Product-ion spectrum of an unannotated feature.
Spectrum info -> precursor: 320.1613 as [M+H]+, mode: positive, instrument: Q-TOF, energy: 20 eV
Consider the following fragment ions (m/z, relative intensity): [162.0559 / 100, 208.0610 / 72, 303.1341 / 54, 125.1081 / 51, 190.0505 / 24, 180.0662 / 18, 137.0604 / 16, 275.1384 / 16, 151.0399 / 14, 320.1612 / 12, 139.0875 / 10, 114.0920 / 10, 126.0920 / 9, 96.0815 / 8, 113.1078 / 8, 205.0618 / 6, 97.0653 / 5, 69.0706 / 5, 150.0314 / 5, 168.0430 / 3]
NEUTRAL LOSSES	H3N (ammonia) to 303.1341
FORMULA	C16H21N3O4
SMILES	COc1ccc(OCc2nc(CCC(C)C)no2)c(C(N)=O)c1
NAME	5-methoxy-2-{[3-(3-methylbutyl)-1,2,4-oxadiazol-5-yl]methoxy}benzamide
